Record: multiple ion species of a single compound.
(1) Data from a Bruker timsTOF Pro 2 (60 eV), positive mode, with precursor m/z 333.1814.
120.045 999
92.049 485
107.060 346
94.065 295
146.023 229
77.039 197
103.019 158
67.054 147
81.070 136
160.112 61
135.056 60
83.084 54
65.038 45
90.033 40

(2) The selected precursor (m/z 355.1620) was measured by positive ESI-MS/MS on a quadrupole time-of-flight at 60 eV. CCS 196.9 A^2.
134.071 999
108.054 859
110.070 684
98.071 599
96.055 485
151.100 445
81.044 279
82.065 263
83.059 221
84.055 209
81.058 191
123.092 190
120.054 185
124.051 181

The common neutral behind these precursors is 332.1741 from 333.1814 as [M+H]+, 332.1728 from 355.1620 as [M+Na]+.
1. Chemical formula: C18H24N2O4
2. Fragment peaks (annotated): from the [M+H]+ precursor, 146.023 C8H4NO2+; 120.045 C7H6NO+; 107.060 C6H7N2+; 94.065 C6H8N+; 92.049 C6H6N+
3. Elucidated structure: CC(C)NC(=O)c1ccc(NC(=O)CC2(C(=O)O)CCCC2)cc1
4. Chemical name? 1-[({4-[(propan-2-yl)carbamoyl]phenyl}carbamoyl)methyl]cyclopentane-1-carboxylic acid
